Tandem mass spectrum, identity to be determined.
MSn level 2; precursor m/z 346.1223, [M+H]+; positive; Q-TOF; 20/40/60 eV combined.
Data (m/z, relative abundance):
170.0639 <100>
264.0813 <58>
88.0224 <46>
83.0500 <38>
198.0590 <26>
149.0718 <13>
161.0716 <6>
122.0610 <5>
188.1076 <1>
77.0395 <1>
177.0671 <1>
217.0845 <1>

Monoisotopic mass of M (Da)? 345.1147
Give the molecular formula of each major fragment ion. 264.0813 C12H14N3O2S+; 170.0639 C8H12NOS+; 161.0716 C9H9N2O+; 149.0718 C8H9N2O+; 122.0610 C7H8NO+; 88.0224 C3H6NS+; 83.0500 C5H7O+
The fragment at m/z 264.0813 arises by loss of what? C5H6O
Provide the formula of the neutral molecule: C17H19N3O3S
Give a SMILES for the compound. COc1ccc(-c2noc(C3CSCN3C(=O)C3CCC3)n2)cc1
Any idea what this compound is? 5-(3-cyclobutanecarbonyl-1,3-thiazolidin-4-yl)-3-(4-methoxyphenyl)-1,2,4-oxadiazole
